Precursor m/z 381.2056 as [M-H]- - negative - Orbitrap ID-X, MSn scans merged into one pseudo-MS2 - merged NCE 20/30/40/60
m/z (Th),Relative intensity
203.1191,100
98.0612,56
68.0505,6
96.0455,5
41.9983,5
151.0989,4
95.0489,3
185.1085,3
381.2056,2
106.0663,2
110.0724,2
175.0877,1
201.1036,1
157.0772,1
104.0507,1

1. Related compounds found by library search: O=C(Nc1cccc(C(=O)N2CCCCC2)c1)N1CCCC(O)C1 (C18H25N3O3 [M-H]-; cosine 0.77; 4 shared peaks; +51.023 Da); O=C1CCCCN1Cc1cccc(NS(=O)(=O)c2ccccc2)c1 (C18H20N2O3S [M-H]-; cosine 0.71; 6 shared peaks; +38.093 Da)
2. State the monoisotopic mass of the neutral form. 382.2117
3. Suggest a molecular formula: C20H26N6O2
4. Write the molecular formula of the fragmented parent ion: C20H25N6O2-
5. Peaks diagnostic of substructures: 41.9983 = cyanate
6. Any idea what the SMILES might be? Cc1nnc2n1CC(NC(=O)Nc1cccc(CN3CCCCC3=O)c1)CC2
